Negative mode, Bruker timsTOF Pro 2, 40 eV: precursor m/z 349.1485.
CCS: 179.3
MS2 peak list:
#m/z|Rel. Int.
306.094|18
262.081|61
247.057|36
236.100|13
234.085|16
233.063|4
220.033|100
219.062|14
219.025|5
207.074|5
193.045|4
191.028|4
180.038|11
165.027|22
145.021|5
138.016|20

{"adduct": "[M-H]-", "fragments": "306.094 C14H12F2N4O2-; 262.081 C13H10F2N3O-; 234.085 C12H10F2N3-; 220.033 C10H4F2N3O-; 165.027 C8H3F2N2-", "formula": "C17H20F2N4O2", "groups": "amide, aniline nitrogen, benzene ring, morpholine, aryl fluoride", "smiles": "CC(C)C(Nc1cnc2cc(F)c(F)cc2n1)C(=O)N1CCOCC1"}
